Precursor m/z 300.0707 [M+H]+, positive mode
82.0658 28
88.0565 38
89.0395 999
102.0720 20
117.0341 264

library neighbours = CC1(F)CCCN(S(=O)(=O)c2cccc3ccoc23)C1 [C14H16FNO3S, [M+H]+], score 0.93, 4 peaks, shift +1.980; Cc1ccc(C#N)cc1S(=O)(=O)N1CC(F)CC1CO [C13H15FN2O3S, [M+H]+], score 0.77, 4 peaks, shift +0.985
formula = C13H14FNO4S
fragments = 117.0341 C8H5O+; 89.0395 C4H6FO+; 88.0565 C4H7FN+
smiles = O=S(=O)(c1cccc2ccoc12)N1CC(F)CC1CO
instrument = Bruker timsTOF Pro 2
collision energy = 60 eV
ccs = 156.3
